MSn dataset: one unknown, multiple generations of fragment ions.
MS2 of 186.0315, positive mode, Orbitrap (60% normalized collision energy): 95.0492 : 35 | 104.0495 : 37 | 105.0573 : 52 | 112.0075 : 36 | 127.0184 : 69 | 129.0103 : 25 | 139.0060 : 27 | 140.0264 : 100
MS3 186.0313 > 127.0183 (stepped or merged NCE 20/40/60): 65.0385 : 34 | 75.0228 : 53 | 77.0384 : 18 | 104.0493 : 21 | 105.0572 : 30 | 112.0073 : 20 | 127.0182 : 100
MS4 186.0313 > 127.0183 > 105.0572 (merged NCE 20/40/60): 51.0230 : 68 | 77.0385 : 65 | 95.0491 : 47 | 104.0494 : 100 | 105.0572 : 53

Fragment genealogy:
C8H9ClNO2+ -(C2H3O2)-> C6H6ClN+
ADDUCT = [M+H]+
FORMULA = C8H8ClNO2
SMILES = O=C(O)CNc1ccc(Cl)cc1
